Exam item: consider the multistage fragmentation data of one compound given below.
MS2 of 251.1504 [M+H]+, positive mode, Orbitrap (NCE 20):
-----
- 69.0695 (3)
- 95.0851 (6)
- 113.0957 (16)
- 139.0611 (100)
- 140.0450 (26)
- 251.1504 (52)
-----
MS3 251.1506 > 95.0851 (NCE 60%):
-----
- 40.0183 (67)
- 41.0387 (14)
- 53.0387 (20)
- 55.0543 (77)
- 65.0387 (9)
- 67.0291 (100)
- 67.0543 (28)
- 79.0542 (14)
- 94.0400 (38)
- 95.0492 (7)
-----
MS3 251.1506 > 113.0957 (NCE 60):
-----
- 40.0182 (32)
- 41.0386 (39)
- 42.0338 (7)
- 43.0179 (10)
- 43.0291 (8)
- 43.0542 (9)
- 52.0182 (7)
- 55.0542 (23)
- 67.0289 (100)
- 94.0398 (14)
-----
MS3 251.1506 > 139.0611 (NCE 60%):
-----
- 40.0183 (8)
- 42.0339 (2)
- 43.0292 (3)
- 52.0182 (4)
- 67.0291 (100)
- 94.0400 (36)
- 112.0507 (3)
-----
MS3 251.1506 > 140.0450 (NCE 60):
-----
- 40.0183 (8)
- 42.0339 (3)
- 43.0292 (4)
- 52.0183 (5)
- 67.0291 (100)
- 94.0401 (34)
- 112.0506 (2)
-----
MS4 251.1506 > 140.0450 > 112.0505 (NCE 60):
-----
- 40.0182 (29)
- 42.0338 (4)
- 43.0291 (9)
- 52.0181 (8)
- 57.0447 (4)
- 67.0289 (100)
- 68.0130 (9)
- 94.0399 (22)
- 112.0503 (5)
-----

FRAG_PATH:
C12H19N4O2+ -(C5H8N4O2)-> C7H11+
C12H19N4O2+ -(C5H6N4O)-> C7H13O+
C12H19N4O2+ -(C7H12O)-> C5H7N4O+
Q: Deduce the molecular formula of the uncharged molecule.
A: C12H18N4O2
Q: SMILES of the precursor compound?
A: CCC1(NC(=O)c2nccnc2N)CCOCC1
